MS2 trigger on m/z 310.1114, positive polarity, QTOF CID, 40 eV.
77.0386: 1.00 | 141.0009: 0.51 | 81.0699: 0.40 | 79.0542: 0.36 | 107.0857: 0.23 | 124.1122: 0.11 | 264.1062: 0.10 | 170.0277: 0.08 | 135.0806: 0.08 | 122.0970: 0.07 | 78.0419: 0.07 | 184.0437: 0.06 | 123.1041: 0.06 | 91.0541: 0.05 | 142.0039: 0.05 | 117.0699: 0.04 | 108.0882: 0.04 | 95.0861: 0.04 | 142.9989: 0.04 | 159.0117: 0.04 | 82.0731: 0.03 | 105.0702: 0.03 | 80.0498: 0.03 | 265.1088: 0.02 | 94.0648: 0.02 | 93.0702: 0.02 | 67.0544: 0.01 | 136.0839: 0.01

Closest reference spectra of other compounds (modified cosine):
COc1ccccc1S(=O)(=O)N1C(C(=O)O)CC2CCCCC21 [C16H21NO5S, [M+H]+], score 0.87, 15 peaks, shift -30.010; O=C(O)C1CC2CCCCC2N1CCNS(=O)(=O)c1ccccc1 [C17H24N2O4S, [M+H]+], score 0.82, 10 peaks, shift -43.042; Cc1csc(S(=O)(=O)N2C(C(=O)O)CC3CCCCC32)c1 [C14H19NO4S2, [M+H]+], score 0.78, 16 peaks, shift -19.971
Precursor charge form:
[M+H]+
Which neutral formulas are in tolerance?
C15H19NO4S (+2.1 ppm), C10H19F4NO3S (+6.3 ppm), C10H17F2N5O2S (-9.6 ppm); 42 CHNOPSFCl formulas within 10 ppm
Molecular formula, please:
C15H19NO4S
Note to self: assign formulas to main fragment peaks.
264.1062 C14H18NO2S+, 170.0277 C7H8NO2S+, 141.0009 C6H5O2S+, 124.1122 C8H14N+, 107.0857 C8H11+, 81.0699 C6H9+, 79.0542 C6H7+, 77.0386 C6H5+
NEUTRAL_LOSSES:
CH2O2 (formic acid (or H2O + CO)) to 264.1062
Which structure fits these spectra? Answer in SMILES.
O=C(O)C1CC2CCCCC2N1S(=O)(=O)c1ccccc1
Give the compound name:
1-(benzenesulfonyl)-octahydro-1H-indole-2-carboxylic acid
